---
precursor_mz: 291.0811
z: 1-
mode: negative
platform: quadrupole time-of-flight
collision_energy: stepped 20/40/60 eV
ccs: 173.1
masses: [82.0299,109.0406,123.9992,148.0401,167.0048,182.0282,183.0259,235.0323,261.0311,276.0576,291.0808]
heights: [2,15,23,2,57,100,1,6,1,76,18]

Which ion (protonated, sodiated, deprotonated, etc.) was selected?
[M-H]-
Assign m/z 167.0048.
C7H5NO2S-
Which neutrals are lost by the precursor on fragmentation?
CH3 (a methyl radical) to 276.0576
What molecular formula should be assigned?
C14H16N2O3S
Chemical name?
N-[(3,5-dimethyl-1,2-oxazol-4-yl)methyl]-4-methanesulfinylbenzamide
Proposed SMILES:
Cc1noc(C)c1CNC(=O)c1ccc(S(C)=O)cc1
